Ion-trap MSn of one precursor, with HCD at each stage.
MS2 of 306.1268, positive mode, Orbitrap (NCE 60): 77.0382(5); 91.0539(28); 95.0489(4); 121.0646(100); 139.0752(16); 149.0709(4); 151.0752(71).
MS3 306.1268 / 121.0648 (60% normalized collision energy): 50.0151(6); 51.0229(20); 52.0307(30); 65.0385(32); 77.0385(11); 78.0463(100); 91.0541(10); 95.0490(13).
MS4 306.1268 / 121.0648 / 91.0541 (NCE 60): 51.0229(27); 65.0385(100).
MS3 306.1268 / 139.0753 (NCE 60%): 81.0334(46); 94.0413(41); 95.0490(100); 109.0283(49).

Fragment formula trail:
C15H20N3O2S+, minus C7H11N3OS gives C8H9O+, minus CH2O gives C7H7+
C15H20N3O2S+, minus C7H9N3S gives C8H11O2+
Determine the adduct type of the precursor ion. [M+H]+
What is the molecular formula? C15H19N3O2S
Putative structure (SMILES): COc1ccc(CNc2nc(SC)ncc2C)c(OC)c1
